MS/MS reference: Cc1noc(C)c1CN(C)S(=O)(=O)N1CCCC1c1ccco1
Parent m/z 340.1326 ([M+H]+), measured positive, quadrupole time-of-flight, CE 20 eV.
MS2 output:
81.0345,0.19;110.0607,1.00;136.0767,0.63;150.0920,0.44;163.0551,0.95;243.0811,0.92;272.1069,0.59;340.1336,0.60
CCS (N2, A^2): 165.4
